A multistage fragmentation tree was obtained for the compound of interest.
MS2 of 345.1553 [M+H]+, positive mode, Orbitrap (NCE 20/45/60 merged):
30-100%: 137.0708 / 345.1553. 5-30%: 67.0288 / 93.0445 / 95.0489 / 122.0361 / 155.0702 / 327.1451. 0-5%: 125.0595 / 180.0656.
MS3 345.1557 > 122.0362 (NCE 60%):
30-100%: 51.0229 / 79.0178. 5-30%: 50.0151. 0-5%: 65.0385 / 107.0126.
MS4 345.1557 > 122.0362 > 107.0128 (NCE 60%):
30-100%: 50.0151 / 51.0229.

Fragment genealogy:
C17H21N4O4+ -(C10H15N4O2)-> C7H6O2+ -(CH3)-> C6H3O2+
Formula: C17H20N4O4
Smiles: COc1cc(NC(=O)c2cc(N3CCOCC3)ncn2)cc(OC)c1
